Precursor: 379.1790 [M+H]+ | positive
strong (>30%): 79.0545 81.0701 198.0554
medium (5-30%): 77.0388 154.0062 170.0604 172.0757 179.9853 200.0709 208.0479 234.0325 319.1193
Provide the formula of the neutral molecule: C20H27ClN2O3. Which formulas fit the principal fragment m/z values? 234.0325 C12H9ClNO2+, 200.0709 C12H10NO2+, 198.0554 C12H8NO2+, 81.0701 C6H9+, 79.0545 C6H7+. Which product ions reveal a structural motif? 77.0388 = phenyl. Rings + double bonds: 8. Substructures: amide, methoxy, benzene ring, piperidine, aryl chloride. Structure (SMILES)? COCCC1(C(=O)Nc2cc(C(=O)N3CCCCC3)ccc2Cl)CCC1. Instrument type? Bruker timsTOF Pro 2. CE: 60 eV. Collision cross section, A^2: 193.1.
